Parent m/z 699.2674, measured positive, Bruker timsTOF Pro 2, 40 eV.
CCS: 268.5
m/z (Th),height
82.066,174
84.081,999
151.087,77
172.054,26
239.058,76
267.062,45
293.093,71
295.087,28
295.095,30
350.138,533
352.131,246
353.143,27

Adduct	[2M+H]+
Formula	C16H20ClN5O2
Diagnostic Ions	84.081 = tetrahydropyridinium (piperidine type)
Groups	amide, secondary amine, benzene ring, piperidine, aryl chloride
Name	N-(3-chloro-2-ethoxyphenyl)-1-(piperidin-4-yl)-1H-1,2,3-triazole-4-carboxamide
Smiles	CCOc1c(Cl)cccc1NC(=O)c1cn(C2CCNCC2)nn1
